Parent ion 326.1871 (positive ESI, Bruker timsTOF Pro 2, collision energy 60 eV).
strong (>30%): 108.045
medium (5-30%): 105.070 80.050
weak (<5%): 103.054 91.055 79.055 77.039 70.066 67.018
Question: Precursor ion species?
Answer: [M+H]+
Question: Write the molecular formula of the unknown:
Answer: C19H23N3O2
Question: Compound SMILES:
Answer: Cc1[nH]ccc1C(=O)NC1CCN(C(=O)CCc2ccccc2)C1
